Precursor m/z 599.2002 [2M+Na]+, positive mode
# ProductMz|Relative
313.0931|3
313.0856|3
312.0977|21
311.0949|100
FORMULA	C14H16N4OS
FRAGMENTS	311.0949 C14H16N4NaOS+
INSTRUMENT	Bruker timsTOF Pro 2
COLLISION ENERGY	20 eV
CCS	235.5
